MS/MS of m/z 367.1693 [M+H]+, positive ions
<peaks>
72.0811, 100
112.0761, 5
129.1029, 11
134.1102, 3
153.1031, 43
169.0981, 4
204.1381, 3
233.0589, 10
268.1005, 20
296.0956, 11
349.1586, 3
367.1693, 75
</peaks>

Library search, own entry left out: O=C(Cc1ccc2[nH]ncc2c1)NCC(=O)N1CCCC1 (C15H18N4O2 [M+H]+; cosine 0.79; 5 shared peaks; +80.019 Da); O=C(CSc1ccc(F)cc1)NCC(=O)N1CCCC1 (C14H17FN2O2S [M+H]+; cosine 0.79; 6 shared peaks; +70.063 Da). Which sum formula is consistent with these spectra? C18H26N2O4S. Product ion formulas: 296.0956 C14H18NO4S+; 268.1005 C13H18NO3S+; 153.1031 C8H13N2O+; 129.1029 C6H13N2O+; 72.0811 C4H10N+. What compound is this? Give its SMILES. Cc1cc(C)c(C)c(S(=O)(=O)CC(=O)NCC(=O)N2CCCC2)c1C. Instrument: Bruker timsTOF Pro 2. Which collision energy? 20 eV. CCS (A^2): 189.3.
